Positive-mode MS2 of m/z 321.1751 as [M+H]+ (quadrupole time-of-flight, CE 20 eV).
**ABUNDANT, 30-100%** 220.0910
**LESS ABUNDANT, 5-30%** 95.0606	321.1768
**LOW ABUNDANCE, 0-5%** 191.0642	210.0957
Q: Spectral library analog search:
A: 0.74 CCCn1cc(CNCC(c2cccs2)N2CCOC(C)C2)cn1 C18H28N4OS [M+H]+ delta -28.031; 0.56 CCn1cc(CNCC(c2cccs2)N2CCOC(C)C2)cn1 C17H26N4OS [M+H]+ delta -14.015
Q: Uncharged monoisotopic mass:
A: 320.1671
Q: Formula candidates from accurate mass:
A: C13H25FN4O2S (-1.3 ppm), C16H24N4OS (+2.3 ppm), C11H24F4N4S (+6.4 ppm), C18H25ClN2O (+7.1 ppm); 27 CHNOPSFCl formulas within 10 ppm
Q: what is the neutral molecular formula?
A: C16H24N4OS
Q: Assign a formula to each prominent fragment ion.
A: 220.0910 C11H14N3S+, 95.0606 C5H7N2+
Q: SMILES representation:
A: CC1CN(C(CNCc2nccn2C)c2cccs2)CCO1
